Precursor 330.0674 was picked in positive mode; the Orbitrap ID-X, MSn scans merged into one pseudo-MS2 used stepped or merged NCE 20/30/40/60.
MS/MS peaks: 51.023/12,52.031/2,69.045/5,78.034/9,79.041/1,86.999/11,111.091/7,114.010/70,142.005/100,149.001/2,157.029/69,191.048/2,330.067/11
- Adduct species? [M+H]+
- Monoisotopic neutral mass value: 329.0601
- Formula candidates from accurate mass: C13H16ClN3O3S (+0.1 ppm), C11H9F6N3O2 (+0.7 ppm), C10H14ClF6NO2 (-4.9 ppm); 44 CHNOPSFCl formulas within 5 ppm
- what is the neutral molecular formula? C13H16ClN3O3S
- In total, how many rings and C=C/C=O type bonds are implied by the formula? 7
- Structure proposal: COc1ccc(NS(=O)(=O)c2cn(C(C)C)cn2)cc1Cl
